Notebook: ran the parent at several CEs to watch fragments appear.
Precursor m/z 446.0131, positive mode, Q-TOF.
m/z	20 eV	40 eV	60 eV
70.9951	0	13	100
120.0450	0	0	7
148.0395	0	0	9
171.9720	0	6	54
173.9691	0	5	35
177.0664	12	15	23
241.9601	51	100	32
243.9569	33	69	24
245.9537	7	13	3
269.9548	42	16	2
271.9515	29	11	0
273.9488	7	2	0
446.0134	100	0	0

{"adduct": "[M+H]+", "fragments": "269.9548 C11H6Cl2NOS+, 241.9601 C10H6Cl2NS+, 177.0664 C9H9N2O2+", "formula": "C20H13Cl2N3O3S", "smiles": "CN1C(=O)c2ccc(NC(=O)Cc3csc(-c4c(Cl)cccc4Cl)n3)cc2C1=O"}
